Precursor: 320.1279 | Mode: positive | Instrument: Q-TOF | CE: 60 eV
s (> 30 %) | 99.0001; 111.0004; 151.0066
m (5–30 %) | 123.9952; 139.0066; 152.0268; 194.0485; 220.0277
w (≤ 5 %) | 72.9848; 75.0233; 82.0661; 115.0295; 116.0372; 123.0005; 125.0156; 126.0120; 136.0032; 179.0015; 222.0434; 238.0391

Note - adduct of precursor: [M+H]+
What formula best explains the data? C15H18ClN5O
Predicted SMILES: Cc1nc(C(=O)N2CCC(CN)C2)nn1-c1ccccc1Cl
Identity: 1-{1-[1-(2-chlorophenyl)-5-methyl-1H-1,2,4-triazole-3-carbonyl]pyrrolidin-3-yl}methanamine
